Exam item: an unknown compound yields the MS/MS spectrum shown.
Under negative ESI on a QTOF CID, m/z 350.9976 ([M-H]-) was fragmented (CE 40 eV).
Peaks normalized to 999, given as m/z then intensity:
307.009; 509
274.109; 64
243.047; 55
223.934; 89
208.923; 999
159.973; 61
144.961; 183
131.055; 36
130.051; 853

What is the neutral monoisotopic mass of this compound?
352.0051
Ion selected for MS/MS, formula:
C12H13Cl2N2O4S-
Key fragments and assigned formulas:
307.009 C11H13Cl2N2O2S-; 223.934 C6H4Cl2NO2S-; 208.923 C6H3Cl2O2S-
What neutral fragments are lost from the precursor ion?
CO2 (carbon dioxide) to 307.009
What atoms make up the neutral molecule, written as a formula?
C12H14Cl2N2O4S
What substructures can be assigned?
carboxylic acid; tertiary amine; sulfonamide; benzene ring; piperazine; aryl chloride
Top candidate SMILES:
O=C(O)CN1CCN(S(=O)(=O)c2ccc(Cl)c(Cl)c2)CC1
